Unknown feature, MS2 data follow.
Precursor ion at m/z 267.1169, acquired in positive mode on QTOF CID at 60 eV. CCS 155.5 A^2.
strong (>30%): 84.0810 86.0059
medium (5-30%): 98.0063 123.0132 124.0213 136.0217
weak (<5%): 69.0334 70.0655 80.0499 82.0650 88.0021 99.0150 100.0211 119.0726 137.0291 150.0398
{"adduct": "[M+H]+", "neutral_mass": "266.1089", "precursor_ion": "C13H19N2O2S+", "fragments": "136.0217 C7H6NS+; 124.0213 C6H6NS+; 123.0132 C6H5NS+; 98.0063 C4H4NS+; 86.0059 C3H4NS+; 84.0810 C5H10N+; 70.0655 C4H8N+; 69.0334 C4H5O+", "diagnostic_ions": "84.0810 = tetrahydropyridinium (piperidine type)", "formula": "C13H18N2O2S", "rdbe": "6", "groups": "amide; piperidine; thiazole", "smiles": "O=C(C1CCOC1)N1CCCCC1c1nccs1"}
